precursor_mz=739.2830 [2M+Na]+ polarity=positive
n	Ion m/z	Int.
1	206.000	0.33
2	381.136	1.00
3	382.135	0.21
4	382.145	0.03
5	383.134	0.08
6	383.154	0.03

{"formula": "C18H22N4O2S", "fragments": "206.000 C6H5N3NaO2S+", "smiles": "CC(NC(=O)CSc1nc(N)cc(=O)[nH]1)c1ccc2c(c1)CCCC2", "instrument": "Bruker timsTOF Pro 2", "collision_energy": "20/40/60 eV combined", "ccs": "255.6"}
